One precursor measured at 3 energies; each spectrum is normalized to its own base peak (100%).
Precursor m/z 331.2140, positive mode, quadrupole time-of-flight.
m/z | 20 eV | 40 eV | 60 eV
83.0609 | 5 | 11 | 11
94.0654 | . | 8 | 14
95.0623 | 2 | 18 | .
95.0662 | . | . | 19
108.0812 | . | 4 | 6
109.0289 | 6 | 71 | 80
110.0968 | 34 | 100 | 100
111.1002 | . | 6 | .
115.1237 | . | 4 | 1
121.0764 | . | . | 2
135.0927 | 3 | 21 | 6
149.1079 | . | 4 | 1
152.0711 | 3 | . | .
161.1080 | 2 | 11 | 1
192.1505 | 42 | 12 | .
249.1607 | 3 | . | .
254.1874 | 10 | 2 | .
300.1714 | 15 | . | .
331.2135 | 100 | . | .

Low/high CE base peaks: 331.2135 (C18H27N4O2+) / 110.0968 (C7H12N+).
ADDUCT: [M+H]+
FRAGMENTS: 300.1714 C17H22N3O2+; 192.1505 C11H18N3+; 161.1080 C10H13N2+; 135.0927 C8H11N2+; 110.0968 C7H12N+; 109.0289 C6H5O2+; 95.0623 C5H7N2+; 94.0654 C6H8N+
FORMULA: C18H26N4O2
SMILES: Cc1occc1C(=O)N(C)CC1CCCN(C)C1c1cncn1C
